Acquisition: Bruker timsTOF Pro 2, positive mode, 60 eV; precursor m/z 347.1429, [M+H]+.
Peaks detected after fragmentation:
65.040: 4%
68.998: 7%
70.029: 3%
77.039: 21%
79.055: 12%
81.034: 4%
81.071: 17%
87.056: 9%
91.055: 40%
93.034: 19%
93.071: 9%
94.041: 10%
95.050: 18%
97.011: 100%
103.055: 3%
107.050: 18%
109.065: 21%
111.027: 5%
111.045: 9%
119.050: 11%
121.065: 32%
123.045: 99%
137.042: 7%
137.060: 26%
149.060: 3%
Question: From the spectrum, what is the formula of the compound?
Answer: C18H22N2O3S
Question: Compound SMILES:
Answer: CC(CNC(=O)N1CCOc2cc(O)ccc2C1)Cc1cccs1
